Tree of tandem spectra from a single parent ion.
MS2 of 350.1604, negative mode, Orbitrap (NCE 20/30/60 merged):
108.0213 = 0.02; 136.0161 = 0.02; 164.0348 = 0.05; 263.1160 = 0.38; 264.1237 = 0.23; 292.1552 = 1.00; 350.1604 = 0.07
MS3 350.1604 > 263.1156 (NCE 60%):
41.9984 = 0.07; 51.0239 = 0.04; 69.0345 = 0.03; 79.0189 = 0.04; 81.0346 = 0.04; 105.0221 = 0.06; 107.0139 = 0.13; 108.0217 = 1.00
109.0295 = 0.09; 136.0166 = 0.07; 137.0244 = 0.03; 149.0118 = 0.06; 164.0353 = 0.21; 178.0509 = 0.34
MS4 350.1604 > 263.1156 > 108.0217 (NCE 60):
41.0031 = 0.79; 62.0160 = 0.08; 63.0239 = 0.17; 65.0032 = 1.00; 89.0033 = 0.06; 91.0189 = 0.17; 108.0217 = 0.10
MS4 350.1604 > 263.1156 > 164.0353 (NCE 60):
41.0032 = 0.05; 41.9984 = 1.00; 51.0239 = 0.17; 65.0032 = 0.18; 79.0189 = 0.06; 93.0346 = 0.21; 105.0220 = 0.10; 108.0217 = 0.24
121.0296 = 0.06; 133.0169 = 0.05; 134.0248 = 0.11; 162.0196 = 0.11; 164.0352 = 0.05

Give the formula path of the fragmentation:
C18H24NO6- -(C4H7O2)-> C14H17NO4- -(C8H13NO2)-> C6H4O2-
{"adduct": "[M-H]-", "formula": "C18H25NO6", "smiles": "CCOc1cc(C(=O)N(C)CC2CCCCO2)ccc1OCC(=O)O"}
